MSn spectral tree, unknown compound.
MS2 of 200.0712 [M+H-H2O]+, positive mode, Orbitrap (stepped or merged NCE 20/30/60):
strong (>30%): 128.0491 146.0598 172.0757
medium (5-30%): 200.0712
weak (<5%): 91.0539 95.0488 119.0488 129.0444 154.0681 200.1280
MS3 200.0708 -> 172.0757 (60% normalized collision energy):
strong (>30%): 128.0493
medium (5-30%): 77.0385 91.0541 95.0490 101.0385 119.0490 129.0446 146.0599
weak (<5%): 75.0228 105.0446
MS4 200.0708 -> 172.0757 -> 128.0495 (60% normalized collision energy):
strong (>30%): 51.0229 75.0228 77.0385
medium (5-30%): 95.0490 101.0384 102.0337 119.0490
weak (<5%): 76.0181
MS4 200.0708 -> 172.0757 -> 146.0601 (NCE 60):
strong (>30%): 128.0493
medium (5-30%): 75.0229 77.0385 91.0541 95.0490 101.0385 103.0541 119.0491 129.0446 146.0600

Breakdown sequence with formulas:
C12H10NO2+ -(CO)-> C11H10NO+ -(C2H4O)-> C9H6N+
C12H10NO2+ -(CO)-> C11H10NO+ -(C2H2)-> C9H8NO+
FORMULA	C12H11NO3
SMILES	CC(C(=O)O)n1ccc2ccccc2c1=O
